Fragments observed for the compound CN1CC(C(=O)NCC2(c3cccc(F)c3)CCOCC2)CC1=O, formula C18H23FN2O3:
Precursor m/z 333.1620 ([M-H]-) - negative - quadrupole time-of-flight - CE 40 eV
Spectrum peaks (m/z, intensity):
30-100%	177.073 [C11H10FO-],179.088 [C11H12FO-]
5-30%	121.046 [C8H6F-],135.061 [C9H8F-],149.077 [C10H10F-],159.061 [C11H8F-]
0-5%	147.061 [C10H8F-],175.056 [C11H8FO-]
